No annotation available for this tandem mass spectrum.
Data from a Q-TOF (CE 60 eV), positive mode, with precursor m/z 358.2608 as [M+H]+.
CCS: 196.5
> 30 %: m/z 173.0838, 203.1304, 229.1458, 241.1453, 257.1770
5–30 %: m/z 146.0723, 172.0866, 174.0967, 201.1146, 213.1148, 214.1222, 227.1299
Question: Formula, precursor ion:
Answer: C20H32N5O+
Question: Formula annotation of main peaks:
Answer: 257.1770 C15H21N4+, 241.1453 C14H17N4+, 229.1458 C13H17N4+, 203.1304 C11H15N4+, 173.0838 C9H9N4+
Question: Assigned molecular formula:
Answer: C20H31N5O
Question: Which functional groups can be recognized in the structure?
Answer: secondary amine, aniline nitrogen, piperidine, pyrazole
Question: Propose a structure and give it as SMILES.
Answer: CC(C)(C)c1cc2c(N3CCCC(NC4CCOCC4)C3)nccn2n1
